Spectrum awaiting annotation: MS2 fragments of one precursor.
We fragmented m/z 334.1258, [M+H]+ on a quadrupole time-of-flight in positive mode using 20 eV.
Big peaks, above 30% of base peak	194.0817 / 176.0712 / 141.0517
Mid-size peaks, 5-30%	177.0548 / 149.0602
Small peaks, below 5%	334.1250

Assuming [M+H]+, what neutral mass results? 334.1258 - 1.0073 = 333.1185 Da.
Taking C18H17F2NO3 from the 62 candidates at 10 ppm (+2.6 ppm error, RDBE 10).
The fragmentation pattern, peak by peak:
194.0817 C10H12NO3+, loss of C8H6F2
177.0548 C10H9O3+, loss of C8H9F2N
149.0602 C9H9O2+, loss of C9H9F2NO
141.0517 C8H7F2+, loss of C10H11NO3
Likely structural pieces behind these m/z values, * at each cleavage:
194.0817 *NC(=O)CCc1ccc(C(=O)O)cc1
177.0548 *C(=O)CCc1ccc(C(=O)O)cc1
149.0602 *CCc1ccc(C(=O)O)cc1
141.0517 *C(C)c1ccc(F)c(F)c1
The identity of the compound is CC(NC(=O)CCc1ccc(C(=O)O)cc1)c1ccc(F)c(F)c1, formula C18H17F2NO3.
